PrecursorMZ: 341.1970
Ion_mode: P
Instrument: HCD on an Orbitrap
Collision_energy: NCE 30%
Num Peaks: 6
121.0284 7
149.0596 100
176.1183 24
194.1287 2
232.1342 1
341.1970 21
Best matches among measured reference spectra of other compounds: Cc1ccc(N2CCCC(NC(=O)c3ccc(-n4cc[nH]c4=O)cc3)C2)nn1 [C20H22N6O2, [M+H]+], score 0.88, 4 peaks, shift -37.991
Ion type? [M+H]+
Formula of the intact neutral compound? C19H24N4O2
Assign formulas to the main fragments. 176.1183 C10H14N3+; 149.0596 C9H9O2+; 121.0284 C7H5O2+
What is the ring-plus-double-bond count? 10
2D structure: CCOc1ccc(C(=O)NC2CCCN(c3ccc(C)nn3)C2)cc1
